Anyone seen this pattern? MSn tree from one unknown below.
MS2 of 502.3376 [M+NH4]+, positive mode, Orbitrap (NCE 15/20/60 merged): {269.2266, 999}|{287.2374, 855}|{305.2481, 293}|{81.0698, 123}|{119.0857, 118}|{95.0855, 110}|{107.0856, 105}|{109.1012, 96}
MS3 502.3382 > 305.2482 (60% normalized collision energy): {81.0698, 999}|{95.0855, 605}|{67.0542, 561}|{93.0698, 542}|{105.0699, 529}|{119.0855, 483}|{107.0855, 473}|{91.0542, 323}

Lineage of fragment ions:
C26H48NO8+ -(C6H15NO6)-> C20H33O2+
Formula	C26H44O8
Smiles	CC12CCC(O)C(C)(C)C1CC(OC1OC(CO)C(O)C(O)C1O)C(=C)C2CCC(C)=CCO
